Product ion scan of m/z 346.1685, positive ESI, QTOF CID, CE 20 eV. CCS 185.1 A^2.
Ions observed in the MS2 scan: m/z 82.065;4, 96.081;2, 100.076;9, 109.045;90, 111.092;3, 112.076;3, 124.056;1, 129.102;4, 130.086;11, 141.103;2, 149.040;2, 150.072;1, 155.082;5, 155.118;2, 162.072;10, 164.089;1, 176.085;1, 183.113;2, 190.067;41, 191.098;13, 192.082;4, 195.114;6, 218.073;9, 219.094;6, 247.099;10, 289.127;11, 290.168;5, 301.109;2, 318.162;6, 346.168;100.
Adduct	[M+H]+
Neutral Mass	345.1601
Precursor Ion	C17H21FN5O2+
Formula	C17H20FN5O2
Rdbe	10
Groups	amide, benzene ring, aryl fluoride
Smiles	CCNC(=O)C1CN(C(=O)c2nnn(Cc3ccc(F)cc3)c2C)C1
